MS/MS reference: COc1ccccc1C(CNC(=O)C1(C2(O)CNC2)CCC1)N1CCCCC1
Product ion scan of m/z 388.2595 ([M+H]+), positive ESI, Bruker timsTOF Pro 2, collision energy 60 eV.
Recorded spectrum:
91.055:76% [C7H7+],105.071:61% [C8H9+],118.042:59%,121.066:61% [C8H9O+],130.066:76% [C9H8N+],131.074:77% [C9H9N+],135.082:74% [C9H11O+],275.140:100% [C15H19N2O3+]
CCS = 196.0
